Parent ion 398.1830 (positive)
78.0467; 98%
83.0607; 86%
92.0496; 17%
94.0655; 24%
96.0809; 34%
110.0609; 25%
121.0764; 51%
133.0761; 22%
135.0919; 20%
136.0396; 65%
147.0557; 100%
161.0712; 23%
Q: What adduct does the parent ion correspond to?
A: [M+H]+
Q: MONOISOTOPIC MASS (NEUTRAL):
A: 397.1750
Q: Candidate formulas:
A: C20H23N5O4 (+1.8 ppm), C22H27ClF3N (-6.8 ppm), C17H33ClNO5P (-7.0 ppm); 87 CHNOPSFCl formulas within 10 ppm
Q: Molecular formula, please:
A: C20H23N5O4
Q: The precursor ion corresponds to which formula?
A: C20H24N5O4+
Q: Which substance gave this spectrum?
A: 1-cyclopropyl-2-(1-methyl-1H-pyrazol-5-yl)-N-[(2-nitrophenyl)methyl]-6-oxopiperidine-3-carboxamide
Q: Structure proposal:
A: Cn1nccc1C1C(C(=O)NCc2ccccc2[N+](=O)[O-])CCC(=O)N1C1CC1
Q: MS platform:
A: Bruker timsTOF Pro 2
Q: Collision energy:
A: 60 eV
Q: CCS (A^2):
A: 189.6
